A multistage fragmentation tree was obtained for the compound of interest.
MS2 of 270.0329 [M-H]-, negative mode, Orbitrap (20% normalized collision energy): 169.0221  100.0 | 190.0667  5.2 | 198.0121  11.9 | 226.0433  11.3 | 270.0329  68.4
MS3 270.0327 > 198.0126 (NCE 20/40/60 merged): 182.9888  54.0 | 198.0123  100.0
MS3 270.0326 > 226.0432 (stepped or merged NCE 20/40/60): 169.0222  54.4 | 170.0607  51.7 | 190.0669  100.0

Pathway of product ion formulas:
C12H10ClFNO3- -(C3H4O2)-> C9H6ClFNO-
C12H10ClFNO3- -(CO2)-> C11H10ClFNO-
- What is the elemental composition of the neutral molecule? C12H11ClFNO3
- What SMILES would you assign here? CN1C(=O)CC(C(=O)O)C1c1ccc(Cl)c(F)c1
